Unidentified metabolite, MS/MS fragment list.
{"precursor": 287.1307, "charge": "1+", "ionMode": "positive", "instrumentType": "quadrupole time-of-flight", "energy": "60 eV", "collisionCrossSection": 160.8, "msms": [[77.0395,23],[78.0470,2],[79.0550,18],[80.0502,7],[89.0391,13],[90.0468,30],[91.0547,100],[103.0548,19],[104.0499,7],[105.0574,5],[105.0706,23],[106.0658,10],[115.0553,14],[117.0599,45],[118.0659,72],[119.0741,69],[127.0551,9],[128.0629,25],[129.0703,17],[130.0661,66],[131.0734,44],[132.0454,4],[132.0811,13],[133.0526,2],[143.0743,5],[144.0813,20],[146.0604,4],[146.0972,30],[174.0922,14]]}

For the [M+H]+ case the neutral comes to 287.1307 - 1.0073 = 286.1234 Da.
Exam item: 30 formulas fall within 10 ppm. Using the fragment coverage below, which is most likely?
C15H15FN4O +1.5 ppm, 100%
C12H16F2N4O2 -2.5 ppm, 100%
C13H20FN2O2P -4.3 ppm, 100%
C15H18N4S -6.3 ppm, 100%
C10H18N6O2S +7.8 ppm, 99%
Same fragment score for C15H15FN4O and C15H18N4S; reported formula C15H15FN4O (error +1.5 ppm, RDBE 10).
Peak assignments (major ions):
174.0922 C11H12NO+, loss of C4H4FN3
144.0813 C10H10N+, loss of C5H6FN3O
132.0811 C9H10N+, loss of C6H6FN3O
132.0454 C8H6NO+, loss of C7H10FN3
129.0703 C10H9+, loss of C5H7FN4O
128.0629 C5H7FN3+, loss of C10H9NO
104.0499 C7H6N+, loss of C8H10FN3O
91.0547 C7H7+, loss of C8H9FN4O; benzyl/tropylium
89.0391 C7H5+, loss of C8H11FN4O
Fragment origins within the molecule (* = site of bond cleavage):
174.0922 *Cc1cccc(N2CCCC2=O)c1
128.0629 *CNc1cc(F)ncn1
104.0499 *NCc1cccc(*)c1
91.0547 *Cc1cccc(*)c1
Answer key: 1-(3-{[(6-fluoropyrimidin-4-yl)amino]methyl}phenyl)pyrrolidin-2-one (C15H15FN4O); SMILES O=C1CCCN1c1cccc(CNc2cc(F)ncn2)c1
